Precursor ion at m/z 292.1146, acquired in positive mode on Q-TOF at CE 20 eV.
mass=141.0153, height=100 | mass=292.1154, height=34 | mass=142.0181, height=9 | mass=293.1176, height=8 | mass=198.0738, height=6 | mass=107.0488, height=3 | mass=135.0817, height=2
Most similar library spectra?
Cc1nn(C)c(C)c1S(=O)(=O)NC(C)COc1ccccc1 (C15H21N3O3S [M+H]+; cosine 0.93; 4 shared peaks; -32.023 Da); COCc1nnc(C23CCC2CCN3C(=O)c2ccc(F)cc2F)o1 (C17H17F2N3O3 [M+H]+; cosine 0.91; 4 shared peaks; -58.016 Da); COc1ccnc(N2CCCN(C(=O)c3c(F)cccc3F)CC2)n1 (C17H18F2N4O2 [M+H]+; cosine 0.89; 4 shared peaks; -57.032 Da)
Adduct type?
[M+H]+
Identify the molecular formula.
C16H15F2NO2
Hallmark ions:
107.0488 = hydroxybenzyl
Assigned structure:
O=C(NCCCc1ccc(O)cc1)c1ccc(F)cc1F
